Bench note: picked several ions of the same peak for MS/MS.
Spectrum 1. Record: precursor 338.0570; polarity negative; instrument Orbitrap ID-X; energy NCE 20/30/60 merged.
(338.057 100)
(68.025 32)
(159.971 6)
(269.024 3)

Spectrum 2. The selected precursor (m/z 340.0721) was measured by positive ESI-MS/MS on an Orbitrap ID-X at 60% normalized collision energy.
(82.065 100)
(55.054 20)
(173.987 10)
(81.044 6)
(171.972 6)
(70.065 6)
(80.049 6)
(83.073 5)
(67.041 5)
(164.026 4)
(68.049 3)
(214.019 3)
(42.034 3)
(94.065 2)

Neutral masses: 339.0643 from 338.0570 as [M-H]-; 339.0648 from 340.0721 as [M+H]+.
Which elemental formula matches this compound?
C14H15Cl2N5O
Output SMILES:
O=C(CN1CCC(n2ccnn2)C1)Nc1ccc(Cl)cc1Cl
